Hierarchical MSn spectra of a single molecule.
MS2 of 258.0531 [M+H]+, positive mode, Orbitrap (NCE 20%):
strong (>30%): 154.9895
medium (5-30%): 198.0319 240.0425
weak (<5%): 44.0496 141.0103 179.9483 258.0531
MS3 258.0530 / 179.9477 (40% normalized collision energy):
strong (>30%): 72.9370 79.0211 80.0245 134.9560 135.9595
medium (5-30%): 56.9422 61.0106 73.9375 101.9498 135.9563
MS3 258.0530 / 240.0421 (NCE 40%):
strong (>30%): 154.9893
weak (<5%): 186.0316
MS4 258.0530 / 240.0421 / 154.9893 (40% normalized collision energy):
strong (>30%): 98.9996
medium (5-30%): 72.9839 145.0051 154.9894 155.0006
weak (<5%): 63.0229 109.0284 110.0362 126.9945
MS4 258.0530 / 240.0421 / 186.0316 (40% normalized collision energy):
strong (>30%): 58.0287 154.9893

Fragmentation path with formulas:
C11H13ClNO4+, minus H2O gives C11H11ClNO3+, minus C4H7NO gives C7H4ClO2+
C11H13ClNO4+, minus H2O gives C11H11ClNO3+, minus C3H2O gives C8H9ClNO2+
Question: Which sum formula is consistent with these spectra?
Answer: C11H12ClNO4
Question: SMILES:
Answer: CN(CCC(=O)O)C(=O)c1cc(O)ccc1Cl
